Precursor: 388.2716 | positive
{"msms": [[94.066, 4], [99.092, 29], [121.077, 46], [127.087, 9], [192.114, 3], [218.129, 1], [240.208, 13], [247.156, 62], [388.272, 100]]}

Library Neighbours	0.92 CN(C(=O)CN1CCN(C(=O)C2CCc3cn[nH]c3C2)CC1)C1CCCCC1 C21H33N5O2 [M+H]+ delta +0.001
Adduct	[M+H]+
Neutral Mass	387.2634
Candidate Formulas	C21H33N5O2 (+2.3 ppm), C18H37ClF3N3 (+3.9 ppm), C20H37NO6 (+5.8 ppm), C18H34F5N3 (-7.7 ppm), C26H33N3 (-8.1 ppm); 21 CHNOPSFCl formulas within 10 ppm
Formula	C21H33N5O2
Rdbe	8
Name	N-cyclohexyl-N-methyl-2-[4-(4,5,6,7-tetrahydro-1H-indazole-5-carbonyl)piperazin-1-yl]acetamide
Smiles	C1CN(C(=O)C2CCc3[nH]ncc3C2)CCN1CC(=O)N(C)C1CCCCC1
Instrument	Bruker timsTOF Pro 2
Collision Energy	stepped 20/40/60 eV
Ccs	212.0
